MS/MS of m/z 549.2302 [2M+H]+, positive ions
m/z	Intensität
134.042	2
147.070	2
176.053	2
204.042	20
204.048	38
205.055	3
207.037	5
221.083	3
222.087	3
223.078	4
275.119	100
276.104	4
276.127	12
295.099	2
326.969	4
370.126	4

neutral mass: 274.1118
formula: C15H15FN2O2
fragments: 275.119 C15H16FN2O2+
smiles: n1c(-c2ccccc2F)oc(C)c1C(=O)N1CCCC1
instrument: Bruker timsTOF Pro 2
collision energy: stepped 20/40/60 eV
